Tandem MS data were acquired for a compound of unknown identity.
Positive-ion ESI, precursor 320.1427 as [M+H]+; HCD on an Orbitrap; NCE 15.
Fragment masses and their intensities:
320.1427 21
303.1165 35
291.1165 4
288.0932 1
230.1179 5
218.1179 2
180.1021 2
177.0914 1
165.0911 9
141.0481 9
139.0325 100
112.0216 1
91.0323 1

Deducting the [M+H]+ adduct from the precursor gives 320.1427 - 1.0073 = 319.1354 Da.
Neutral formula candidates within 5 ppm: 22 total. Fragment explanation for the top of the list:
C16H21N3O2S -0.1 ppm, 100%
C15H23ClFNO3 +1.2 ppm, 95%
C9H21N9S2 -2.2 ppm, 95%
C11H22ClN7S +2.6 ppm, 95%
C13H22FN3O3S -3.7 ppm, 96%
C16H21N3O2S is favoured by the fragmentation data (-0.1 ppm; RDBE 8).
The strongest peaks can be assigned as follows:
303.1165 C16H19N2O2S+, loss of ammonia (H3N)
165.0911 C10H13O2+, loss of C6H9N3S
141.0481 C6H9N2S+, loss of C10H13NO2
139.0325 C6H7N2S+, loss of C10H15NO2
Best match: COc1ccc(CCNCc2cnc(SC)nc2)cc1OC [C16H21N3O2S]
Similar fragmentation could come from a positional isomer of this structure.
